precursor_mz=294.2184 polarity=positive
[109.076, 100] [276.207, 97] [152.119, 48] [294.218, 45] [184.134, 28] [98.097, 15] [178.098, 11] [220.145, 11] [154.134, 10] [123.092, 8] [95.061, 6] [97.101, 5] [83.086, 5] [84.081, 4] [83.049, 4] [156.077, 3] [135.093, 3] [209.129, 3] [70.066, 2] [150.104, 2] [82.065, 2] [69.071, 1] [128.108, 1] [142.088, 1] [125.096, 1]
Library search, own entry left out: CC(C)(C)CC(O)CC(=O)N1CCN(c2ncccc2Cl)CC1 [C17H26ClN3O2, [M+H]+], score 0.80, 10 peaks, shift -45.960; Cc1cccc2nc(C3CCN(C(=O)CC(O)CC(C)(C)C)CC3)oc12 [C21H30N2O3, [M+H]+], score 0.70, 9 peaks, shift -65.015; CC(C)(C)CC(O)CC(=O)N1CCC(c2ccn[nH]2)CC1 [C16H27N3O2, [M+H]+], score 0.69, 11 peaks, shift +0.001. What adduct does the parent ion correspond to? [M+H]+. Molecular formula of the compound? C16H27N3O2. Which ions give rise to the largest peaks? 276.207 C16H26N3O+, 152.119 C8H14N3+, 109.076 C6H9N2+. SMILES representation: Cn1ncc2c1CCCN(C(=O)CC(O)CC(C)(C)C)C2. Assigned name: 3-hydroxy-5,5-dimethyl-1-{1-methyl-1H,4H,5H,6H,7H,8H-pyrazolo[4,3-c]azepin-5-yl}hexan-1-one. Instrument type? Bruker timsTOF Pro 2. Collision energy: 20/40/60 eV combined. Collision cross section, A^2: 171.1.
